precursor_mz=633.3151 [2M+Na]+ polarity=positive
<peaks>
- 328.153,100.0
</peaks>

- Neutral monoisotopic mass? 305.1627
- Provide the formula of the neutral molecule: C17H23NO4
- Formula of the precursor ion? C34H46N2NaO8+
- Write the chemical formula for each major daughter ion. 328.153 C17H23NNaO4+
- Double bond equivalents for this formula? 7
- Which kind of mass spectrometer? Bruker timsTOF Pro 2
- Energy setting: 20/40/60 eV combined
- CCS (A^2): 248.7
